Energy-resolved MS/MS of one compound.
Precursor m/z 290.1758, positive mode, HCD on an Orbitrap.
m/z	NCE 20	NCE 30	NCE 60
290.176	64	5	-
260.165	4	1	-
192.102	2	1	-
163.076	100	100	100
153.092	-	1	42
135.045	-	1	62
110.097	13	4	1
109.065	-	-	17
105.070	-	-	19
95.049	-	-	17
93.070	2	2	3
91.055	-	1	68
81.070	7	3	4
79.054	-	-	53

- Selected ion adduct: [M+H]+
- Which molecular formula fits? C17H23NO3
- 2D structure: CCOc1cc(C(=O)N2CCC3(CCO3)CC2)ccc1C
- Compound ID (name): 7-(3-ethoxy-4-methylbenzoyl)-1-oxa-7-azaspiro[3.5]nonane
